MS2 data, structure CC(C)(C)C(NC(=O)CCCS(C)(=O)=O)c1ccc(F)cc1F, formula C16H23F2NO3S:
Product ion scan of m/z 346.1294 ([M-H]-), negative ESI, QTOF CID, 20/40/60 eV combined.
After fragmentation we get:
30-100%:
346.132 [C16H22F2NO3S-] 326.124 [C16H21FNO3S-] 146.028 [C5H8NO2S-] 93.002 [C2H5O2S-] 78.987 [CH3O2S-]
5-30%:
306.117 [C16H20NO3S-] 246.131 220.115 [C13H15FNO-] 205.090 [C9H17O3S-] 190.067 [C11H9FNO-] 77.978 [CH2O2S-] 63.963 [O2S-]
Ion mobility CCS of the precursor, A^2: 178.3
